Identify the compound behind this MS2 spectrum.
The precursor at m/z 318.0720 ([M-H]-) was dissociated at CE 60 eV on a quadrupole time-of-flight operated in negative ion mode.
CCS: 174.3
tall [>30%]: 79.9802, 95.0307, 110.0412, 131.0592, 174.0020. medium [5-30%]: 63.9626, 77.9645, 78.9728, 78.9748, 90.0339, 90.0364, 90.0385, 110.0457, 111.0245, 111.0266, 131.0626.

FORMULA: C15H14FN3O2S
SMILES: Cc1cccc2nc(CNS(=O)(=O)c3ccc(F)cc3)cn12
